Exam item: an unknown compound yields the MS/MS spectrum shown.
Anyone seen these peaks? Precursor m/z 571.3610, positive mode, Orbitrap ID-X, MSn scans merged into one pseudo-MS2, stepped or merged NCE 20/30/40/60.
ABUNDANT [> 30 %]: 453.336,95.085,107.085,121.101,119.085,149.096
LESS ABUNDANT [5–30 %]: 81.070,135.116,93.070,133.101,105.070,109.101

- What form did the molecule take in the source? [M+H]+
- Exact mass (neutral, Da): 570.3557
- Determine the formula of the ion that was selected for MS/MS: C34H51O7+
- Can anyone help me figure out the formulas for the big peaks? 453.336 C30H45O3+; 149.096 C10H13O+; 135.116 C10H15+; 121.101 C9H13+; 119.085 C9H11+; 107.085 C8H11+; 95.085 C7H11+; 81.070 C6H9+
- How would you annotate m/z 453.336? C30H45O3+
- Which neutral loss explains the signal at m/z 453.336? C4H6O4
- From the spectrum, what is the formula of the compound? C34H50O7
- Rings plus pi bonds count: 10
- Predicted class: Lipids and lipid-like molecules > Prenol lipids > Triterpenoids
- Substructures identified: carboxylic acid; ester; ketone
- Predicted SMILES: CC12CCC(OC(=O)CCC(=O)O)C(C)(C)C1CCC1(C)C2C(=O)C=C2C3CC(C)(C(=O)O)CCC3(C)CCC21C
- Identify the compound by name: carbenoxolone
